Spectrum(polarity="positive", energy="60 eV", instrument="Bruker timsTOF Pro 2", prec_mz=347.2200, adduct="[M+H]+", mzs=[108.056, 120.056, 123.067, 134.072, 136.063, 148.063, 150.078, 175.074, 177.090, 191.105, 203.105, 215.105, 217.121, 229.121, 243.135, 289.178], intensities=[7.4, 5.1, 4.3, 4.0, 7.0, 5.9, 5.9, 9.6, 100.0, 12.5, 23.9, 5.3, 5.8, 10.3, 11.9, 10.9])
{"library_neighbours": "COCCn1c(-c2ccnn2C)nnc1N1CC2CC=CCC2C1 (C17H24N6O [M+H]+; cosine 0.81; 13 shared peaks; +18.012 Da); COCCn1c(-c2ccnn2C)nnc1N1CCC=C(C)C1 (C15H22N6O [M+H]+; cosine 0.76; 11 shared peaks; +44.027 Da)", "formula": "C17H26N6O2", "precursor_ion": "C17H27N6O2+", "fragments": "289.178 C14H21N6O+; 243.135 C12H15N6+; 229.121 C11H13N6+; 203.105 C9H11N6+; 191.105 C8H11N6+; 177.090 C7H9N6+; 175.074 C7H7N6+; 108.056 C5H6N3+", "smiles": "COCCn1c(-c2ccnn2C)nnc1N1CCC2(CCCOC2)C1", "name": "2-[4-(2-methoxyethyl)-5-(1-methyl-1H-pyrazol-5-yl)-4H-1,2,4-triazol-3-yl]-7-oxa-2-azaspiro[4.5]decane"}
